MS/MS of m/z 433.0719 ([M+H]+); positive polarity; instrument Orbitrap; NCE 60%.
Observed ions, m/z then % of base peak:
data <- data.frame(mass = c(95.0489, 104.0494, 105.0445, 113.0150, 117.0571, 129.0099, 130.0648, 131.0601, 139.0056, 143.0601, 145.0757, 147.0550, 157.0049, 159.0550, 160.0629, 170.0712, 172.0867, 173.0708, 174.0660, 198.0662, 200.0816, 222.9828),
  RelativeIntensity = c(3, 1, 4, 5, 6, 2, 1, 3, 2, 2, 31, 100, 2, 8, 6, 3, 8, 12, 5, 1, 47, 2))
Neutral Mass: 432.0659
Precursor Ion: C19H18ClN4O4S+
Fragments: 200.0816 C11H10N3O+, 174.0660 C9H8N3O+, 172.0867 C10H10N3+
Formula: C19H17ClN4O4S
Rdbe: 13
Groups: methoxy; sulfonamide; benzene ring; pyridine; aryl chloride
Smiles: c1c(Cl)ccc(OC)c1S(=O)(=O)N1CC(n2nc(-c3ccncc3)ccc2=O)C1
